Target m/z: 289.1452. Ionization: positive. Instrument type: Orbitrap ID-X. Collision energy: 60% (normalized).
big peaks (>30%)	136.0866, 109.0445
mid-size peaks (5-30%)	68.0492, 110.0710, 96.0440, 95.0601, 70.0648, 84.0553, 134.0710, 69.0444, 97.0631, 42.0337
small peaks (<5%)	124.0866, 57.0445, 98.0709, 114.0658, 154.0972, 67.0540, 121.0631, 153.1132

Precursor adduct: [M+H]+
Formula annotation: C15H17FN4O
Compound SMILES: Cc1nc2n(n1)CC(NC(=O)Cc1ccc(F)cc1)CC2
